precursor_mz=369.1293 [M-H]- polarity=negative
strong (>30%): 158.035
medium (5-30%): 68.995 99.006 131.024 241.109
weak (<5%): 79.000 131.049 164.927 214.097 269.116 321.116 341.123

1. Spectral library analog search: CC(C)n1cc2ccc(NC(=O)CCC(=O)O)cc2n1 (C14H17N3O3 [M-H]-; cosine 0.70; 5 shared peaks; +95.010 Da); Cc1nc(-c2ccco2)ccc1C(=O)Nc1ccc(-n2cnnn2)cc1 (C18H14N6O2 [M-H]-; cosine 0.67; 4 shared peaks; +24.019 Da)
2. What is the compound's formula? C15H17F3N6O2
3. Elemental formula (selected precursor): C15H16F3N6O2-
4. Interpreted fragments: 131.024 C7H3N2O-; 99.006 C2H2F3O-; 68.995 CF3-
5. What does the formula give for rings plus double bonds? 9
6. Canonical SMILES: O=C(Nc1ccc(-n2cnnn2)cc1)N1CCCC(OCC(F)(F)F)C1
7. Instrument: Orbitrap ID-X
8. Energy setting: NCE 30
